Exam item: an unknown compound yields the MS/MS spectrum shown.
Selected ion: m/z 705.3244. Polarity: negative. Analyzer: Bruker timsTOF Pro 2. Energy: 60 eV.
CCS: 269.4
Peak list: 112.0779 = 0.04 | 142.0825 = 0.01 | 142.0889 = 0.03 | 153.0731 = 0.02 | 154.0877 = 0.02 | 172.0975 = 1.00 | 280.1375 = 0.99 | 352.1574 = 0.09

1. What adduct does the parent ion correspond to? [2M-H]-
2. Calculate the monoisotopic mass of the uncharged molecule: 353.1661
3. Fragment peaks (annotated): 352.1574 C18H26NO4S-; 280.1375 C15H22NO2S-; 172.0975 C8H14NO3-; 112.0779 C6H10NO-
4. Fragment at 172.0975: C8H14NO3-
5. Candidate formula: C18H27NO4S
6. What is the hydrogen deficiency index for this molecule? 6
7. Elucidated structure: Cc1cc(CCCC(=O)N(CCC(=O)O)C2CCOCC2)c(C)s1
